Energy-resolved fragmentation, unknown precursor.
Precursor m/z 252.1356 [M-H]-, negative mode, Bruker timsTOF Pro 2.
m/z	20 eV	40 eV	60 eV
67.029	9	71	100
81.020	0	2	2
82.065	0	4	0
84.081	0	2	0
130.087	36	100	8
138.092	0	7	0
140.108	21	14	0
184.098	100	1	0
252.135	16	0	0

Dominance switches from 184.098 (C9H14NO3-) to 67.029 (C3H3N2-) across the collision energy range.
1. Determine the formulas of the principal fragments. 184.098 C9H14NO3-; 140.108 C8H14NO-; 130.087 C6H12NO2-; 67.029 C3H3N2-
2. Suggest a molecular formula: C12H19N3O3
3. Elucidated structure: O=C(CCn1ccnc1)NC(C(=O)O)C(C)CC
